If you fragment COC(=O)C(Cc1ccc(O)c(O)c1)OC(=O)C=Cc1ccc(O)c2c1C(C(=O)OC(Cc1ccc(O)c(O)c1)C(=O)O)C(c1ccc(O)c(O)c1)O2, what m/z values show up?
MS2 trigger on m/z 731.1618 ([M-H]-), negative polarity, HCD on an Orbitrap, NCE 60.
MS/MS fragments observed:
over 30% | 109.0288, 185.0235, 249.0547, 277.0496, 279.0287, 293.0445, 295.0602, 321.0395
